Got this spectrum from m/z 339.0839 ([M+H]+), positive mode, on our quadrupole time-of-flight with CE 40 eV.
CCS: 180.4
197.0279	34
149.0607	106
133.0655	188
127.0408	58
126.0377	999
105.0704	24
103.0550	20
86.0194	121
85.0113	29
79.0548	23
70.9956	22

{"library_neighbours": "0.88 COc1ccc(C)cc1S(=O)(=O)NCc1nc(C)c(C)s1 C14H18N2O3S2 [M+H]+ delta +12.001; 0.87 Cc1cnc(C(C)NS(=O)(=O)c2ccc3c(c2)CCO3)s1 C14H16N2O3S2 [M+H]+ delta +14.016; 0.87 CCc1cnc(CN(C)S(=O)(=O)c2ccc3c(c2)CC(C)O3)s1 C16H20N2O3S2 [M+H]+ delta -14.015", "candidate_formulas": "C9H16Cl2N8O2 (-2.1 ppm), C15H18N2O3S2 (+2.2 ppm), C8H7F5N10 (-2.7 ppm), C16H6N10 (-3.2 ppm); 109 CHNOPSFCl formulas within 10 ppm", "formula": "C15H18N2O3S2", "smiles": "c1c(S(=O)(=O)NCc2nc(C)c(C)s2)ccc2c1CC(C)O2"}
